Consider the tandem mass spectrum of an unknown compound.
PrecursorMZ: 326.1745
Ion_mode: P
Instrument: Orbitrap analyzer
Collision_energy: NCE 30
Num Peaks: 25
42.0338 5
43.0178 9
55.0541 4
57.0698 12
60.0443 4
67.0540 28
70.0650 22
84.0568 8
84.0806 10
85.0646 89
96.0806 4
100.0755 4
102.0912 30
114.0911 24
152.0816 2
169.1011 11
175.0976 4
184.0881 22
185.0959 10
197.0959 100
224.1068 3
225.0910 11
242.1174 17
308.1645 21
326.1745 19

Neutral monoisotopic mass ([M+H]+): 326.1745 - 1.0073 = 325.1672 Da
Only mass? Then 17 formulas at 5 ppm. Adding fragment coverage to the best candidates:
C10H21F2N7O3 -0.5 ppm, 94%
C20H23NO3 -1.8 ppm, 99%
C13H20FN7O2 +3.0 ppm, 95%
Fragment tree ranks C20H23NO3 first (-1.8 ppm, RDBE 10).
Can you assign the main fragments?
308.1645 C20H22NO2+, loss of water (H2O)
242.1174 C15H16NO2+, loss of C5H8O
197.0959 C14H13O+, loss of C6H11NO2
184.0881 C13H12O+, loss of C7H12NO2
114.0911 C6H12NO+, loss of C14H12O2
102.0912 C5H12NO+, loss of C15H12O2
85.0646 C5H9O+, loss of C15H15NO2
70.0650 C4H8N+, loss of C16H16O3
67.0540 C5H7+, loss of C15H17NO3
Conclusion: 2-[4-(4-methylphenyl)phenoxy]-N-(oxolan-2-ylmethyl)acetamide, C20H23NO3, Cc1ccc(-c2ccc(OCC(=O)NCC3CCCO3)cc2)cc1.
